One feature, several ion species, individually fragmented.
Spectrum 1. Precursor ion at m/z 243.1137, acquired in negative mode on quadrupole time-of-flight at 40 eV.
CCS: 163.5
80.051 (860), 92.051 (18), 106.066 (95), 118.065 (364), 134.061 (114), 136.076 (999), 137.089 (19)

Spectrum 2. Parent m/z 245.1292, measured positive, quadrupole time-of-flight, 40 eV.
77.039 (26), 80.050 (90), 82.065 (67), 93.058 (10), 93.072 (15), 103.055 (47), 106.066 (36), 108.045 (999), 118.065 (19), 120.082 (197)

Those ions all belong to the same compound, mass 244.1210 from 243.1137 as [M-H]-, 244.1219 from 245.1292 as [M+H]+.
- Neutral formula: C14H16N2O2
- Note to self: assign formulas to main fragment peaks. from the [M+H]+ precursor, 120.082 C8H10N+; 108.045 C6H6NO+; 103.055 C8H7+; 82.065 C5H8N+; 80.050 C5H6N+
- Top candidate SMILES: Cc1[nH]ccc1C(=O)Nc1ccc(CCO)cc1
